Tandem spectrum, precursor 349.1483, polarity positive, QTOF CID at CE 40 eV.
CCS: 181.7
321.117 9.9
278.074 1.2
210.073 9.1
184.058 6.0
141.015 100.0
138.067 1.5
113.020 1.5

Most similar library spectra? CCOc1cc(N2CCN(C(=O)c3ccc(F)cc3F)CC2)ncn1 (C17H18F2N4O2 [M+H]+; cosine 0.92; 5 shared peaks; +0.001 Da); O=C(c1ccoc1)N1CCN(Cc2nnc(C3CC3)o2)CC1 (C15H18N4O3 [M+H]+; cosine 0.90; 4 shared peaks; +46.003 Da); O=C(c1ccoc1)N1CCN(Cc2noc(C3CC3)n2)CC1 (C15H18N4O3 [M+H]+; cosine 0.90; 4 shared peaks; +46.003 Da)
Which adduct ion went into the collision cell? [M+H]+
Formula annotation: C17H18F2N4O2
Major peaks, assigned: 321.117 C15H15F2N4O2+, 210.073 C11H10F2NO+, 184.058 C9H8F2NO+, 141.015 C7H3F2O+
What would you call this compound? 4-[4-(2,6-difluorobenzoyl)piperazin-1-yl]-6-ethoxypyrimidine
Enter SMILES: CCOc1cc(N2CCN(C(=O)c3c(F)cccc3F)CC2)ncn1
